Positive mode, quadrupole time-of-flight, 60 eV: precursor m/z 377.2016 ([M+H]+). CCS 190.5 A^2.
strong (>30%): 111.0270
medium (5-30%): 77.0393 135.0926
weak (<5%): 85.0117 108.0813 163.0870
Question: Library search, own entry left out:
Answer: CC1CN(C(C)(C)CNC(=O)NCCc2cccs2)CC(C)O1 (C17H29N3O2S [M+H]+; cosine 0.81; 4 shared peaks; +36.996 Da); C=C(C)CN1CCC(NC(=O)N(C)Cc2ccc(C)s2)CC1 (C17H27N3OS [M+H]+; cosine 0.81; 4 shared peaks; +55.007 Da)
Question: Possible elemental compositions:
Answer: C18H33ClN2O2S (-2.1 ppm), C19H28N4O2S (+2.7 ppm), C17H30FN2O4P (+4.3 ppm), C15H30F2O8 (+9.2 ppm); 64 CHNOPSFCl formulas within 10 ppm
Question: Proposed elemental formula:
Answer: C19H28N4O2S
Question: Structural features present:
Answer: lactam, methoxy, secondary amine, thiophene, pyrazole
Question: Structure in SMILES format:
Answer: COCCN1C(=O)CC(CNCc2sccc2C)C1c1cnn(C)c1C
